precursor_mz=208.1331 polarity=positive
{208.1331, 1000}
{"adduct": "[M+H]+", "candidate_formulas": "C12H17NO2 (-0.5 ppm), C7H18ClN5 (+3.6 ppm), C5H17N7S (-3.8 ppm)", "formula": "C12H17NO2", "class": "Organoheterocyclic compounds > Pyridines and derivatives > Hydropyridines", "smiles": "Cc1cc(C2CCCCC2)n(O)c(=O)c1", "name": "Ciclopirox", "instrument": "Orbitrap ID-X", "collision_energy": "NCE 20"}
